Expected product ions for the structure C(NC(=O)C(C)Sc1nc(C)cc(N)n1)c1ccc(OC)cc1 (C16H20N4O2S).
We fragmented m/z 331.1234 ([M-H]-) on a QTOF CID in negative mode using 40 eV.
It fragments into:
m/z|Relative intensity|Ion
81.047|198|
106.041|54|C5H4N3-
106.044|28|
107.050|27|C7H7O-
108.057|26|C5H6N3-
120.048|23|C4H10NOS-
122.060|387|C7H8NO-
124.052|137|
140.029|573|C5H6N3S-
145.041|42|
153.035|58|
161.071|608|
168.059|26|C7H10N3S-
212.084|23|
227.093|379|
243.126|999|
CCS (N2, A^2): 174.8
